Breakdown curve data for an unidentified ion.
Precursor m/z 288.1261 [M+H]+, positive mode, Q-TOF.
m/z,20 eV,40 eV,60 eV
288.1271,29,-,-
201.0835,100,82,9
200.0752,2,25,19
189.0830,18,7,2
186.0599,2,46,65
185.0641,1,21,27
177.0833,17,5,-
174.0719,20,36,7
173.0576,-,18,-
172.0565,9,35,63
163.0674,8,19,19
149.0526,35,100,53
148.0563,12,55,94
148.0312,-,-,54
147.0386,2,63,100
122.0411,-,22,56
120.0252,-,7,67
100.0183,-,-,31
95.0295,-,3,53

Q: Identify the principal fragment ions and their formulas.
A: 201.0835 C12H10FN2+; 200.0752 C12H9FN2+; 189.0830 C11H10FN2+; 186.0599 C11H7FN2+; 185.0641 C12H8FN+; 177.0833 C10H10FN2+; 174.0719 C11H9FN+; 172.0565 C11H7FN+
Q: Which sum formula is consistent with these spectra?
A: C14H14FN5O
Q: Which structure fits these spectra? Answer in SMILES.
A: N#Cc1cc(F)ccc1N1CCC(O)(Cn2ccnn2)C1
Q: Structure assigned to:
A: 5-fluoro-2-{3-hydroxy-3-[(1H-1,2,3-triazol-1-yl)methyl]pyrrolidin-1-yl}benzonitrile
